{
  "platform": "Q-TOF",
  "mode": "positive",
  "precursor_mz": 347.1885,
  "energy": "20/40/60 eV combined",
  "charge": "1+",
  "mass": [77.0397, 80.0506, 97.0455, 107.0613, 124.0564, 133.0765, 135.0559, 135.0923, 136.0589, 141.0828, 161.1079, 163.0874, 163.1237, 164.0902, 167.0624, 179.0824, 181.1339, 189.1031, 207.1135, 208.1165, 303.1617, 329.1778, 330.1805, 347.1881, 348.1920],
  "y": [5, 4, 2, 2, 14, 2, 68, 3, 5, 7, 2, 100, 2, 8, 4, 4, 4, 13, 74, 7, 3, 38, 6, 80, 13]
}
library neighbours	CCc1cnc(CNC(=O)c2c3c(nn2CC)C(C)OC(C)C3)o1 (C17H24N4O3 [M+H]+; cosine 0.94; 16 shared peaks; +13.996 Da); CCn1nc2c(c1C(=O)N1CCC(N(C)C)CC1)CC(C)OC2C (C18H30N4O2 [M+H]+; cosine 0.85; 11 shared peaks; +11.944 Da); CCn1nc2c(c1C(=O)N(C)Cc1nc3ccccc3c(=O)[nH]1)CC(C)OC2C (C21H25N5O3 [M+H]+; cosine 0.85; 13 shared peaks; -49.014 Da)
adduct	[M+H]+
candidate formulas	C18H23FN4O2 (+2.1 ppm), C13H26N6O3S (+7.3 ppm), C14H19FN10 (+9.8 ppm); 46 CHNOPSFCl formulas within 10 ppm
formula	C18H23FN4O2
fragments	329.1778 C18H22FN4O+, 207.1135 C11H15N2O2+, 181.1339 C10H17N2O+, 179.0824 C9H11N2O2+, 167.0624 C8H8FN2O+, 141.0828 C7H10FN2+, 124.0564 C7H7FN+
smiles	C1c2c(nn(CC)c2C(=O)NCc2nccc(C)c2F)C(C)OC1C
